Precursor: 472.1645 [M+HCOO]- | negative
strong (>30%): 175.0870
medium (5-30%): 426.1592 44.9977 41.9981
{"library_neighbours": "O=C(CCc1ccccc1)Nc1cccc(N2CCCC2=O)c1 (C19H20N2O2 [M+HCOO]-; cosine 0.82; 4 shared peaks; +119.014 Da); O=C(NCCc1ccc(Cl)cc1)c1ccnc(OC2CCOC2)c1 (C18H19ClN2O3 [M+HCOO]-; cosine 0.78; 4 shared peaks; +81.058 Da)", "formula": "C23H26ClN3O3", "fragments": "426.1592 C23H25ClN3O3-; 175.0870 C10H11N2O-; 41.9981 CNO-", "neutral_losses": "CH2O2 (formic acid from the adduct) to 426.1592", "smiles": "Clc1cccc(C2(CNC(=O)N3CCNC(=O)C3c3ccccc3)CCOCC2)c1", "instrument": "Orbitrap ID-X", "collision_energy": "merged NCE 15/20/60"}
